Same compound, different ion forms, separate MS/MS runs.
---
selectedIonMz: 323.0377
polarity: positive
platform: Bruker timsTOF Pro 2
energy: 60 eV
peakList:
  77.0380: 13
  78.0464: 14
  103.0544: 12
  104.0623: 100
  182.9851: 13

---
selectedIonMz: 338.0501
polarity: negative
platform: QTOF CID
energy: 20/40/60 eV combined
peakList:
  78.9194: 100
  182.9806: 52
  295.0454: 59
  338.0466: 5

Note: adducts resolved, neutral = 339.0570 from 323.0377 as [M+H-NH3]+; 339.0574 from 338.0501 as [M-H]-.
{"formula": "C14H18BrN3O2", "fragments": "from the [M+H-NH3]+ precursor, 104.0623 C8H8+; 103.0544 C8H7+; 78.0464 C6H6+; 77.0380 C6H5+", "smiles": "CC(C(=O)NC1CCN(C(N)=O)C1)c1ccc(Br)cc1"}
